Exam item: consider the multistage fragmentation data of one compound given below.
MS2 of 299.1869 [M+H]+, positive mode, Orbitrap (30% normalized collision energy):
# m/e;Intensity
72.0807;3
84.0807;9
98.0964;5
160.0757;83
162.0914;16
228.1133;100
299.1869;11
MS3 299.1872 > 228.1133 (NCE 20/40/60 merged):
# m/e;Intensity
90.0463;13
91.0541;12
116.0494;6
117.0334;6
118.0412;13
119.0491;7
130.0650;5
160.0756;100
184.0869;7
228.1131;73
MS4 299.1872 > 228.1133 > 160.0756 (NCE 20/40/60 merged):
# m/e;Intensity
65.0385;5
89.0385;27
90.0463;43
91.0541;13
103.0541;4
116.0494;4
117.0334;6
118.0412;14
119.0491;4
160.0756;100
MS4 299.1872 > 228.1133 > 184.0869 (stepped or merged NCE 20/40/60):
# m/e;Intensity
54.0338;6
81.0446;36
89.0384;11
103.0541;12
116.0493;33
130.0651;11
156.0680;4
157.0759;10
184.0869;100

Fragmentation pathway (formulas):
C17H23N4O+ -(C4H9N)-> C13H14N3O+ -(C3H4N2)-> C10H10NO+
C17H23N4O+ -(C4H9N)-> C13H14N3O+ -(C2H4O)-> C11H10N3+
{"formula": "C17H22N4O", "smiles": "O=C(NCCN1CCCC1)c1cccc(Cn2ccnc2)c1"}
